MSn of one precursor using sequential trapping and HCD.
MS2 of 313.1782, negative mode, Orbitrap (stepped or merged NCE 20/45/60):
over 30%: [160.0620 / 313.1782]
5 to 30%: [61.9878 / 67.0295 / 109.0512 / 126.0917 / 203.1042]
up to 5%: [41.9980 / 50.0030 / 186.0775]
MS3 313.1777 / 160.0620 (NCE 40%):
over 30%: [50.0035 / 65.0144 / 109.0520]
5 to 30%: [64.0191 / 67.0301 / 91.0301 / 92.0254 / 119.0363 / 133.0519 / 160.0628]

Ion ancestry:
C16H21N6O-, minus C9H15NO gives C7H6N5-
ADDUCT: [M-H]-
FORMULA: C16H22N6O
SMILES: O=C(NCCNc1ccc(-n2cccn2)nn1)C1CCCCC1
